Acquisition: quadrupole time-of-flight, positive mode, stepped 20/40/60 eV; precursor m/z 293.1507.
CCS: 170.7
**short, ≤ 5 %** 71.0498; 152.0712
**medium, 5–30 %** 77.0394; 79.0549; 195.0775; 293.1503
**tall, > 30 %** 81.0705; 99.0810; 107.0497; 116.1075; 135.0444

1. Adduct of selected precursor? [M+H]+
2. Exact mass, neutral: 292.1423
3. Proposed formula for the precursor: C15H21N2O4+
4. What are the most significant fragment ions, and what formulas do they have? 195.0775 C9H11N2O3+; 135.0444 C8H7O2+; 116.1075 C6H14NO+; 107.0497 C7H7O+; 99.0810 C6H11O+; 81.0705 C6H9+; 79.0549 C6H7+; 77.0394 C6H5+
5. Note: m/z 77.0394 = C6H5+
6. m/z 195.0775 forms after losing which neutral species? C6H10O
7. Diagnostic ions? 77.0394 = phenyl
8. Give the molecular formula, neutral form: C15H20N2O4
9. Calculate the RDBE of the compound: 7
10. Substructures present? carboxylic acid, urea, benzene ring
11. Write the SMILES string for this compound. O=C(NCc1ccc(C(=O)O)cc1)NC1CCCOCC1
